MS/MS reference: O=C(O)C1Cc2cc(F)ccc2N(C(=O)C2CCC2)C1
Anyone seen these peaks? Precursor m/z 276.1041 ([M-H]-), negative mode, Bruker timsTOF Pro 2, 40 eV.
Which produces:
ABUNDANT (above 30% of base peak) at m/z 232.115 [C14H15FNO-], 204.083 [C12H11FNO-], 186.073 [C12H9FN-], 150.072 [C9H9FN-], 148.057 [C9H7FN-], 134.041 [C8H5FN-].
LESS ABUNDANT (5-30%) at m/z 216.084 [C13H11FNO-], 214.104 [C14H13FN-], 202.067 [C12H9FNO-], 188.052 [C11H7FNO-], 184.057 [C12H7FN-], 176.052 [C10H7FNO-], 171.049 [C11H6FN-], 162.072 [C10H9FN-], 160.057 [C10H7FN-].
LOW ABUNDANCE (below 5%) at m/z 198.073 [C13H9FN-], 133.045 [C9H6F-], 124.056 [C7H7FN-].
